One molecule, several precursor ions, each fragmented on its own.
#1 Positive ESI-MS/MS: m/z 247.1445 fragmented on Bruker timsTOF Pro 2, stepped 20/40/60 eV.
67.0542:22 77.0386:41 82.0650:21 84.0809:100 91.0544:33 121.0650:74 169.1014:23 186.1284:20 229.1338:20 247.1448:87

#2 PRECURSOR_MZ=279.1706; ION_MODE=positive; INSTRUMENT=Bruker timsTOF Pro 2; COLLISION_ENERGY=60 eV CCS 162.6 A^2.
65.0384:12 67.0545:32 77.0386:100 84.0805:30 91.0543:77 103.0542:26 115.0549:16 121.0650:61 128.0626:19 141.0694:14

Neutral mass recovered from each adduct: 278.1634 from 247.1445 as [M+H-CH3OH]+; 278.1633 from 279.1706 as [M+H]+.
- Formula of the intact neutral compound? C15H22N2O3
- Give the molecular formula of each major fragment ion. from the [M+H]+ precursor, 121.0650 C8H9O+, 91.0543 C7H7+, 84.0805 C5H10N+, 77.0386 C6H5+, 67.0545 C5H7+
- Structure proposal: COC1(CNC(=O)NCc2cccc(CO)c2)CCC1
